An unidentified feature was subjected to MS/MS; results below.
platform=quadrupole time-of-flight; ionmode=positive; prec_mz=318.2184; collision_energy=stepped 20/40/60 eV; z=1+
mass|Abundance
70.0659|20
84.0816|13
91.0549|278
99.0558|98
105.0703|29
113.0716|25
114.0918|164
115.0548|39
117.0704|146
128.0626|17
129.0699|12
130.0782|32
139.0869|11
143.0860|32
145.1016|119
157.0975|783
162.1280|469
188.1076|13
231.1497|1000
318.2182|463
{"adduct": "[M+H]+", "formula": "C18H27N3O2", "smiles": "O=C(NCCN1CCOCC1)N1CCC(Cc2ccccc2)C1"}
